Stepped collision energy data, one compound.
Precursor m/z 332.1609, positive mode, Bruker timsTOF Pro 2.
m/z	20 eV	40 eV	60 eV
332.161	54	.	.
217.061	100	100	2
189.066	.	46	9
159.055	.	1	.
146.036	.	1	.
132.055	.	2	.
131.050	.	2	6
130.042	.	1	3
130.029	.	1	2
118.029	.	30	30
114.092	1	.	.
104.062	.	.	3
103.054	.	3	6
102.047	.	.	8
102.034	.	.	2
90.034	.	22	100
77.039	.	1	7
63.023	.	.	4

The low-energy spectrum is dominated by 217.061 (C11H9N2O3+), the high-energy spectrum by 90.034 (C6H4N+).
{"adduct": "[M+H]+", "fragments": "217.061 C11H9N2O3+; 189.066 C10H9N2O2+; 118.029 C7H4NO+; 90.034 C6H4N+", "formula": "C17H21N3O4", "smiles": "COCc1nnc(-c2cccc(C(=O)N3CCOCC(C)C3)c2)o1"}
